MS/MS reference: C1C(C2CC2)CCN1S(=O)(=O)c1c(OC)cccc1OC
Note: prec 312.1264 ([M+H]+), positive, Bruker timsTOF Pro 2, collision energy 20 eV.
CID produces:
30-100%: m/z 201.022 [C8H9O4S+] / 312.127 [C15H22NO4S+]
5-30%: m/z 171.012 [C7H7O3S+] / 110.097 [C7H12N+] / 141.001 [C6H5O2S+] / 153.056
0-5%: m/z 107.050 [C7H7O+] / 230.049 [C9H12NO4S+]
CCS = 167.5
